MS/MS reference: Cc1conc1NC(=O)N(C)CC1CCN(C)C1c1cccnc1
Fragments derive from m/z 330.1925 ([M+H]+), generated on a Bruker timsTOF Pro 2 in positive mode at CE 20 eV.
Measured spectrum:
strong (>30%): 206.166 [C12H20N3+]
medium (5-30%): 163.124 [C10H15N2+] 175.123 [C11H15N2+] 330.192 [C17H24N5O2+]
weak (<5%): 268.144
Ion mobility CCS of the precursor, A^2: 174.7
